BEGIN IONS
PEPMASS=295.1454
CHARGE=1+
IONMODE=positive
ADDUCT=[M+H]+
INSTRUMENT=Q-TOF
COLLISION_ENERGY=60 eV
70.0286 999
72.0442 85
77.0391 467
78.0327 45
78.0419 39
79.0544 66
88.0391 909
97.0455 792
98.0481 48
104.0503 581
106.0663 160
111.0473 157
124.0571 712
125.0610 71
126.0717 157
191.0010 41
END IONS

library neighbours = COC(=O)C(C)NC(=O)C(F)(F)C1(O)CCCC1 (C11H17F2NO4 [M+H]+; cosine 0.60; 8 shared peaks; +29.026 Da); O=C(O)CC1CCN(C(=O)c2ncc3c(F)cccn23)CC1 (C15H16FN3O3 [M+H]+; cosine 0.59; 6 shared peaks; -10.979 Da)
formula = C15H19FN2O3
fragments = 97.0455 C6H6F+; 88.0391 C3H6NO2+; 70.0286 C3H4NO+
diagnostic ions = 77.0391 = phenyl
smiles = Cc1cccc(NC(=O)C(=O)N2CCOCCC2C)c1F
name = N-(2-fluoro-3-methylphenyl)-2-(5-methyl-1,4-oxazepan-4-yl)-2-oxoacetamide
